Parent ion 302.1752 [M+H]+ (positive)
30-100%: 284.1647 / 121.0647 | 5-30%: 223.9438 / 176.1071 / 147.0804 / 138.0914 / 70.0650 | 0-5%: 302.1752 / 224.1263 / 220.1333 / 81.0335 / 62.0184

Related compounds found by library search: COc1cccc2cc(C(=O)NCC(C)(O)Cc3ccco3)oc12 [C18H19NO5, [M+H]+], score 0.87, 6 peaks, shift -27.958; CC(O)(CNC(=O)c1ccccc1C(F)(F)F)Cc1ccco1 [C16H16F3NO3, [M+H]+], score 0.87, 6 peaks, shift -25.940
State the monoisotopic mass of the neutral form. 301.1678
Which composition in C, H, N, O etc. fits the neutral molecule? C18H23NO3
Proposed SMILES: o1cccc1CC(C)(O)CNC(=O)CCCc1ccccc1
Which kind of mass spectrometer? Orbitrap ID-X
Which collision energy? NCE 15%
